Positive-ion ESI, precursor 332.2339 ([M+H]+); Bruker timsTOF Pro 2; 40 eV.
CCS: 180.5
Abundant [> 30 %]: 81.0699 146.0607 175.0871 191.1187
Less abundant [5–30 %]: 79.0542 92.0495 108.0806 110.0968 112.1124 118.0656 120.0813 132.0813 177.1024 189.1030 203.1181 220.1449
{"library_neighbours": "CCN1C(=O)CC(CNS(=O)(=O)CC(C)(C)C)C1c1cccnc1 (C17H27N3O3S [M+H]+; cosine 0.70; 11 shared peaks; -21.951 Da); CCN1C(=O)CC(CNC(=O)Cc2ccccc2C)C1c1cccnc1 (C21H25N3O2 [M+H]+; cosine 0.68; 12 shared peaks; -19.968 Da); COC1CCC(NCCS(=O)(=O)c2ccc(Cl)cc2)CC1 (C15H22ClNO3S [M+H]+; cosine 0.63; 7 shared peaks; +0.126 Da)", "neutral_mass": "331.2260", "formula": "C19H29N3O2", "groups": "lactam; methoxy; secondary amine; pyridine", "name": "(4S,5R)-1-ethyl-4-{[(4-methoxycyclohexyl)amino]methyl}-5-(pyridin-3-yl)pyrrolidin-2-one", "smiles": "CCN1C(=O)CC(CNC2CCC(OC)CC2)C1c1cccnc1"}
